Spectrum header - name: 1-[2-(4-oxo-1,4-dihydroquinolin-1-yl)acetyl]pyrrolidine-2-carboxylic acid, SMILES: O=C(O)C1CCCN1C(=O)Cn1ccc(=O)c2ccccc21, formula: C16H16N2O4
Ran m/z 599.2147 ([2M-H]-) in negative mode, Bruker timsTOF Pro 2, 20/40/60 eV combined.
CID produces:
<masses>114.0570 144.0451 184.0404 255.1142 299.1043</masses>
<heights>0.04 0.07 0.30 0.21 1.00</heights>
